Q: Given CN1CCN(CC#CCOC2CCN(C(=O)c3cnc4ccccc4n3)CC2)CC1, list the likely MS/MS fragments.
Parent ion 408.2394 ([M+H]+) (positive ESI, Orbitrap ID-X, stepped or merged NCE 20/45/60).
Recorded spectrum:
58.0649 = 18; 70.0648 = 44; 98.0836 = 11; 113.1073 = 37; 147.0550 = 48; 166.0501 = 10; 240.1137 = 14; 408.2403 = 100
